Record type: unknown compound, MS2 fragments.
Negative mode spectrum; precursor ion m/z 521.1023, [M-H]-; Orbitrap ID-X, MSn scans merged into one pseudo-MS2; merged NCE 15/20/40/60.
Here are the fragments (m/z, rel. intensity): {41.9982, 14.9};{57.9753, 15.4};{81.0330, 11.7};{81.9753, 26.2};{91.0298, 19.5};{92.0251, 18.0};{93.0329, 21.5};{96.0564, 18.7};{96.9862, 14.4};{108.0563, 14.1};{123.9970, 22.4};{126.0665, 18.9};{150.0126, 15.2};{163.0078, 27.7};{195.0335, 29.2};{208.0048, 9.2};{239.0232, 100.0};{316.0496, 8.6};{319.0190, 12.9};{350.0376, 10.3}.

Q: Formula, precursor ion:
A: C19H21N8O6S2-
Q: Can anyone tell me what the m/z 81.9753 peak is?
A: C3NS-
Q: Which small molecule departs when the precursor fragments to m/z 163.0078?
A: C13H18N4O6S
Q: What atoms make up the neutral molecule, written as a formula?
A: C19H22N8O6S2
Q: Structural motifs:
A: carboxylic acid, amide, lactam, alcohol, thioether, pyrazole, thiazole
Q: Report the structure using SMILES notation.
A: O=C(O)C1=C(Cn2ccc(=N)n2CCO)CSC2C(NC(=O)C(=NOC)c3csc(N)n3)C(=O)N12
Q: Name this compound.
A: cefoselisum
